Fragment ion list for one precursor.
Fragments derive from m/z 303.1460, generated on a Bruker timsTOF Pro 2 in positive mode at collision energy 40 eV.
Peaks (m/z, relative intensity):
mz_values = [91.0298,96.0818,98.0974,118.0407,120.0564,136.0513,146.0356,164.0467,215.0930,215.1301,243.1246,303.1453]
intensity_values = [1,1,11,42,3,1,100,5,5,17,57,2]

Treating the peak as [M+H]+ leaves a neutral of 303.1460 - 1.0073 = 302.1387 Da.
Of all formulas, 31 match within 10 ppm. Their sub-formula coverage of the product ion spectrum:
C12H19FN4O4 -1.0 ppm, 98%
C13H23N2O4P -2.7 ppm, 100%
C15H18N4O3 +2.8 ppm, 100%
C14H23ClN2O3 -3.3 ppm, 99%
C15H18F4N2 -6.2 ppm, 80%
Equal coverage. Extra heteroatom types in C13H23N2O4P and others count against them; C15H18N4O3 stands (+2.8 ppm, RDBE 9).
The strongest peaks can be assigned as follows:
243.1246 C13H15N4O+, loss of C2H4O2
215.1301 C12H15N4+, loss of C3H4O3
146.0356 C7H4N3O+, loss of C8H15NO2
118.0407 C6H4N3+, loss of C9H15NO3
98.0974 C6H12N+, loss of C9H7N3O3
Here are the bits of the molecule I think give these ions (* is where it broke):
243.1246 *C1CC(C)CCN1C(=O)c1ccnc2[nH]cnc12
146.0356 *C(=O)c1ccnc2[nH]cnc12
118.0407 *c1ccnc2[nH]cnc12
98.0974 *C1CC(C)CCN1*
We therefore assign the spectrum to COC(=O)C1CC(C)CCN1C(=O)c1ccnc2[nH]cnc12, a compound of formula C15H18N4O3.
